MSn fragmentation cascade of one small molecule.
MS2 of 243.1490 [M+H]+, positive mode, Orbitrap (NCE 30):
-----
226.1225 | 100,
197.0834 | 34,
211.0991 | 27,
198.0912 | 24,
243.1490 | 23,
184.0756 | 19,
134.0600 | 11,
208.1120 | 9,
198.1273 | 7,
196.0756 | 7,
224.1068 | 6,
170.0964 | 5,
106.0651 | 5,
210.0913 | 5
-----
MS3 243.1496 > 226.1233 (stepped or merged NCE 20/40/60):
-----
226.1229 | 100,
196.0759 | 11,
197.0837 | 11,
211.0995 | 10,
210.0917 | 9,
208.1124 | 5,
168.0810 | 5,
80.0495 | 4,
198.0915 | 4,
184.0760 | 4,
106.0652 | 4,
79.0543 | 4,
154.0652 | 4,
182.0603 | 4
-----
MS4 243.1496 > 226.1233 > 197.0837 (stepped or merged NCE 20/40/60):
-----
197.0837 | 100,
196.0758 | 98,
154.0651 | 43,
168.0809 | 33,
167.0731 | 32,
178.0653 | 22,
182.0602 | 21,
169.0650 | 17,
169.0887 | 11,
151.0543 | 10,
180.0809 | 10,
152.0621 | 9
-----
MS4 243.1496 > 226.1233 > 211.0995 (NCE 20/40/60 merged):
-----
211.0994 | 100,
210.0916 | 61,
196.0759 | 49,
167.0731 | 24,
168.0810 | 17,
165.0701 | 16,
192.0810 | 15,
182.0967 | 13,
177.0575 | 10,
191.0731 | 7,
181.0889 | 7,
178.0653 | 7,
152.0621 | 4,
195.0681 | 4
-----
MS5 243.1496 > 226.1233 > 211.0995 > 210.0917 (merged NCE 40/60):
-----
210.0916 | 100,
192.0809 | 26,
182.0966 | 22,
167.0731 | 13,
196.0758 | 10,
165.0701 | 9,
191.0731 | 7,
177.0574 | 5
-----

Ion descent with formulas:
C15H19N2O+ -(H3N)-> C15H16NO+ -(C2H5)-> C13H11NO+
C15H19N2O+ -(H3N)-> C15H16NO+ -(CH3)-> C14H13NO+ -(H)-> C14H12NO+
{"formula": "C15H18N2O", "np_class": "Alkaloids; Pseudoalkaloids", "name": "Huperzine A", "smiles": "C(C)=C1C2C=C(C)CC1(N)c1ccc(=O)[nH]c1C2"}
